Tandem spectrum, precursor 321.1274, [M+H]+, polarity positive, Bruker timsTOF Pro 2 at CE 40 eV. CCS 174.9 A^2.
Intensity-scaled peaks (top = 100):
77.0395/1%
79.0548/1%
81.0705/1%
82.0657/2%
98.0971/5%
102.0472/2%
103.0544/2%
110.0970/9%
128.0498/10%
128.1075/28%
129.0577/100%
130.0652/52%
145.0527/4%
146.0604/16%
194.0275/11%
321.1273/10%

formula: C16H20N2O3S
rdbe: 8
smiles: c1(S(=O)(=O)N2CCCCC(CO)C2)cccc2ncccc12
